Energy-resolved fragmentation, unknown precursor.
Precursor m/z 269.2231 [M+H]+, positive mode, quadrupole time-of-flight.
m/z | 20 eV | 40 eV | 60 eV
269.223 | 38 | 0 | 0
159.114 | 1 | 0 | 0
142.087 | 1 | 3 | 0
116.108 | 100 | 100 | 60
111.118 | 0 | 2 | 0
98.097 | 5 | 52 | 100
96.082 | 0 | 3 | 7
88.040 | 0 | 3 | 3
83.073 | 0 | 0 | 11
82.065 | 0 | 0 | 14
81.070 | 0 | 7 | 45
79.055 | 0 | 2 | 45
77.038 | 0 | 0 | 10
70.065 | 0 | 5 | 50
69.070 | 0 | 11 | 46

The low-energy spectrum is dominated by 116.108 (C6H14NO+), the high-energy spectrum by 98.097 (C6H12N+).
{"fragments": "116.108 C6H14NO+; 98.097 C6H12N+; 83.073 C5H9N+; 82.065 C5H8N+; 81.070 C6H9+; 79.055 C6H7+; 70.065 C4H8N+; 69.070 C5H9+", "formula": "C15H28N2O2", "smiles": "CC1CCCC(NC(=O)N2CCCC(CO)C2)C1C", "name": "N-(2,3-dimethylcyclohexyl)-3-(hydroxymethyl)piperidine-1-carboxamide"}
